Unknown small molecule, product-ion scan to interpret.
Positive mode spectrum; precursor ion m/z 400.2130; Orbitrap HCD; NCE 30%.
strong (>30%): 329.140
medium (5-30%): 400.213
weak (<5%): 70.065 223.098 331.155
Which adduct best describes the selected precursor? [M+H]+. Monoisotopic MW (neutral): 399.2059. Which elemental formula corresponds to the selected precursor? C24H26N5O+. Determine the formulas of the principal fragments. 329.140 C20H17N4O+, 223.098 C13H11N4+, 70.065 C4H8N+. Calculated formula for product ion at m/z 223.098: C13H11N4+. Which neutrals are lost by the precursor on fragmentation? C4H9N (pyrrolidine) to 329.140. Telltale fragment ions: 70.065 = pyrrolinium (proline/pyrrolidine immonium). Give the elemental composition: C24H25N5O. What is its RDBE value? 15. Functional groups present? tertiary amine; benzene ring; pyrrolidine; pyrazole; pyrimidine. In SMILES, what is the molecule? Cc1ccc(-n2ncc3c(=O)n(-c4ccc(CN5CCCC5)cc4)c(C)nc32)cc1. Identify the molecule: 6-methyl-1-(4-methylphenyl)-5-[4-(1-pyrrolidinylmethyl)phenyl]-1,5-dihydro-4H-pyrazolo[3,4-d]pyrimidin-4-one.
